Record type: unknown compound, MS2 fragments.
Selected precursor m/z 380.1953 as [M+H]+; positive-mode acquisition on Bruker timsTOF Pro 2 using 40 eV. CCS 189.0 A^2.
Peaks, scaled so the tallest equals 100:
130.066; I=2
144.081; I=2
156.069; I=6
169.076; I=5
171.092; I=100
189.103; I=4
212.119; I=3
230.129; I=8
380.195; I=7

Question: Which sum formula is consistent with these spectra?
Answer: C20H24F3N3O
Question: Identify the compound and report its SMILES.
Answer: CN(C)c1cc(C(=O)N(C)C2CCCCC2C(F)(F)F)nc2ccccc12
